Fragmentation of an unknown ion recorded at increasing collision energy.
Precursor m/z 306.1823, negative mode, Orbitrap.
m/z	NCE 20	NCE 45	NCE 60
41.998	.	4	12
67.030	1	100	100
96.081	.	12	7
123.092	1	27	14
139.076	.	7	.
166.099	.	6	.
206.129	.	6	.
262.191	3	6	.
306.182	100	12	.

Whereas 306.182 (C16H24N3O3-) is the most intense fragment under gentle conditions, 67.030 (C3H3N2-) prevails under harsh ones.
Question: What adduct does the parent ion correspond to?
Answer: [M-H]-
Question: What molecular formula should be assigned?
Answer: C16H25N3O3
Question: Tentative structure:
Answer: CC(C)(C)n1cc(C(=O)NC2(C(=O)O)CCCCCC2)cn1
